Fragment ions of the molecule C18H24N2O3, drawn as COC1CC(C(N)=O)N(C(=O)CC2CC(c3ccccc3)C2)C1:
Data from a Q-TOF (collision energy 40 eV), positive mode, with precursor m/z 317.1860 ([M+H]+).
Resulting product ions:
strong (>30%): 100.076 [C5H10NO+] 68.050 [C4H6N+] 91.054 [C7H7+]
weak (<5%): 145.097 [C6H13N2O2+] 155.088
CCS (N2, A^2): 174.3
